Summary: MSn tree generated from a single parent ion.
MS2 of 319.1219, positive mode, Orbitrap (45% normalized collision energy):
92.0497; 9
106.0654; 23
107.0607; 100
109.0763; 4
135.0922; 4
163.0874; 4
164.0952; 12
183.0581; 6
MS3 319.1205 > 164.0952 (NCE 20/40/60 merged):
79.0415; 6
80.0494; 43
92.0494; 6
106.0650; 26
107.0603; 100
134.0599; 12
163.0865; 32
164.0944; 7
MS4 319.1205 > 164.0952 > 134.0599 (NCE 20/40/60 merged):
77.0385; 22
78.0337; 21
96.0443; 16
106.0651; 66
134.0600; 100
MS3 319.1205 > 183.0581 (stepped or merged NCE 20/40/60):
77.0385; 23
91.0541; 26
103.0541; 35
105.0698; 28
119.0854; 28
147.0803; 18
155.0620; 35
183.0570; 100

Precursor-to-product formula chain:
C17H20ClN2O2+ -(C8H8ClO)-> C9H12N2O+ -(CH4N)-> C8H8NO+
C17H20ClN2O2+ -(C7H8N2O)-> C10H12ClO+
{"adduct": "[M+H]+", "formula": "C17H19ClN2O2", "smiles": "Cc1cc(OC(C)C(=O)NCc2cccnc2)cc(C)c1Cl"}
